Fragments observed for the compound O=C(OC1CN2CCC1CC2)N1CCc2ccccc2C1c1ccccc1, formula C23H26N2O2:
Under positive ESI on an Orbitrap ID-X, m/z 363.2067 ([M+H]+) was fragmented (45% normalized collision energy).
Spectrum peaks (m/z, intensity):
less abundant (5-30%): 81.0699 / 115.0543 / 236.1072 / 363.2068. abundant (>30%): 82.0651 / 105.0335 / 110.0965 / 193.1013.
